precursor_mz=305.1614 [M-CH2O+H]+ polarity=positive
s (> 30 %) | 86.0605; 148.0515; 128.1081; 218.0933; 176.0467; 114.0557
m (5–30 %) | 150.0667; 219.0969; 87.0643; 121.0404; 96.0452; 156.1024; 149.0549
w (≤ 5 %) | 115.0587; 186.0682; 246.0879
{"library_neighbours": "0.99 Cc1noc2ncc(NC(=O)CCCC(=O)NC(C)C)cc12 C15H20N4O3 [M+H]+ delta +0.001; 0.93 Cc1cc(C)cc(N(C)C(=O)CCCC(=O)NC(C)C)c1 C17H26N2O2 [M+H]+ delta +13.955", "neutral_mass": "334.1641", "candidate_formulas": "C16H22N4O4 (+1.7 ppm), C17H18N8 (-2.3 ppm), C11H23ClN8O2 (+4.3 ppm), C17H23FN4S (+5.8 ppm), C14H21F3N4O2 (+9.1 ppm); 34 CHNOPSFCl formulas within 10 ppm", "formula": "C16H22N4O4", "smiles": "Cc1nc(C2(NC(=O)CCN3C(=O)CCC3=O)CCCCC2)no1", "instrument": "Bruker timsTOF Pro 2", "collision_energy": "40 eV", "ccs": "181.9"}
